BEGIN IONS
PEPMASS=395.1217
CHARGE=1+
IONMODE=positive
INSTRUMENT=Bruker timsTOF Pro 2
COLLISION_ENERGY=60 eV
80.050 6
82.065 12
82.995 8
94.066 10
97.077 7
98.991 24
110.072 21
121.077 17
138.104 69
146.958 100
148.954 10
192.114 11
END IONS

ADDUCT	[M+H]+
NEUTRAL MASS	394.1133
PRECURSOR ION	C17H23N4O3S2+
FRAGMENTS	146.958 C4H3O2S2+, 138.104 C7H12N3+, 121.077 C7H9N2+, 110.072 C5H8N3+, 82.065 C5H8N+
FORMULA	C17H22N4O3S2
RDBE	9
GROUPS	amide; sulfonamide; piperidine; thiophene; pyrazole
SMILES	Cn1nc2c(c1NC(=O)C1CCN(S(=O)(=O)c3cccs3)CC1)CCC2
